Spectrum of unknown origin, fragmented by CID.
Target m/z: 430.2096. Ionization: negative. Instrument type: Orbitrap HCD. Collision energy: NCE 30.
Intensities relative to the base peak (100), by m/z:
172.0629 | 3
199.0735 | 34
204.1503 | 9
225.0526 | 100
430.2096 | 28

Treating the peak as [M-H]- leaves a neutral of 430.2096 + 1.0073 = 431.2169 Da.
There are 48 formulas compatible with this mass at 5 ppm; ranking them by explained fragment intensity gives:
C22H25N9O -3.1 ppm, 100%
C20H35FN3O2PS -0.7 ppm, 98%
C18H30FN5O6 -2.6 ppm, 98%
C24H28F3N3O -3.6 ppm, 98%
C19H34N3O6P -3.8 ppm, 98%
Taking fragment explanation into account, C22H25N9O ranks highest (-3.1 ppm; RDBE 15).
Key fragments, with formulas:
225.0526 C10H5N6O-, loss of C12H19N3
204.1503 C12H18N3-, loss of C10H6N6O
199.0735 C9H7N6-, loss of C13H17N3O
The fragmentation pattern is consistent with CN1CCN(Cc2ccc(NC(=O)c3[nH]ncc3Nc3ncnc4[nH]ccc34)cc2)CC1, formula C22H25N9O.
